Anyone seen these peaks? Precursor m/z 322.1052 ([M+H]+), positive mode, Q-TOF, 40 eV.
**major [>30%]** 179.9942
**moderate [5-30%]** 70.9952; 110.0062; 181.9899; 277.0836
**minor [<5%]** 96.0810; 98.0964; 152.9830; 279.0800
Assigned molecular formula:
C15H19N3OS2
Inferred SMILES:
CC1(C(N)=O)CCCCN1Cc1csc(-c2ccsc2)n1
What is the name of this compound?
2-methyl-1-{[2-(thiophen-3-yl)-1,3-thiazol-4-yl]methyl}piperidine-2-carboxamide
